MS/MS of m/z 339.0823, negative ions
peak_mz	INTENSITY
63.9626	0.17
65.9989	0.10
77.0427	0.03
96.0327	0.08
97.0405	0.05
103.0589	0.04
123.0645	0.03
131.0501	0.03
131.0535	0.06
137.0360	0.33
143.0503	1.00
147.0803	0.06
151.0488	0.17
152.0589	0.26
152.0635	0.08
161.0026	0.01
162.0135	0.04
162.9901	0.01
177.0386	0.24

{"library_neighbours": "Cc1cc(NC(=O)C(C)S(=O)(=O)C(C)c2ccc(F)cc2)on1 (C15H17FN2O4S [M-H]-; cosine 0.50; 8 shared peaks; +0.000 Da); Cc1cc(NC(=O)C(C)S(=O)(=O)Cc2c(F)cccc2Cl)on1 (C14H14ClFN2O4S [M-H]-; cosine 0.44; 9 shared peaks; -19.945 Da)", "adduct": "[M-H]-", "neutral_mass": "340.0893", "candidate_formulas": "C15H17FN2O4S (+0.8 ppm), C10H20F4N2O2S2 (-1.9 ppm), C14H19ClF2O5 (+2.0 ppm), C12H21O9P (-8.1 ppm); 95 CHNOPSFCl formulas within 10 ppm", "formula": "C15H17FN2O4S", "groups": "amide, sulfone, benzene ring, aryl fluoride", "name": "2-[1-(2-fluorophenyl)ethanesulfonyl]-N-(3-methyl-1,2-oxazol-5-yl)propanamide", "smiles": "Cc1cc(NC(=O)C(C)S(=O)(=O)C(C)c2ccccc2F)on1", "instrument": "Bruker timsTOF Pro 2", "collision_energy": "40 eV", "ccs": "176.4"}
